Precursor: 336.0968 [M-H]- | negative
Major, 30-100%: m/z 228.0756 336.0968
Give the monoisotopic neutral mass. 337.1038
Formula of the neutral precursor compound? C16H14F3N3O2
functional_groups: amide; benzene ring; furan; imidazole; trifluoromethyl
SMILES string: CN(Cc1nc2cc(C(F)(F)F)ccc2[nH]1)C(=O)Cc1ccoc1
Instrument: Bruker timsTOF Pro 2
Energy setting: 20 eV
CCS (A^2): 175.6
